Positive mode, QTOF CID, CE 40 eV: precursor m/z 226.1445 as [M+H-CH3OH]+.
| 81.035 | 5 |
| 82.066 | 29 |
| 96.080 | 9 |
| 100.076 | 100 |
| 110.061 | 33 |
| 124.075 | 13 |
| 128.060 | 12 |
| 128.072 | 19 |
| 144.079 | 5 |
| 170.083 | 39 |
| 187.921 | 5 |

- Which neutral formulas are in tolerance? C14H19N5 (-2.4 ppm), C13H23NO4 (+2.8 ppm), C11H20FN5O (-6.8 ppm), C14H24FNS (+8.1 ppm); 5 CHNOPSFCl formulas within 10 ppm
- What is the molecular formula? C13H23NO4
- Elemental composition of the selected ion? C12H20NO3+
- Mass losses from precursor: C4H8 (butene) to 170.083
- How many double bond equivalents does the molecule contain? 3
- Proposed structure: COCC1(C(=O)O)CCCN1C(=O)CC(C)(C)C
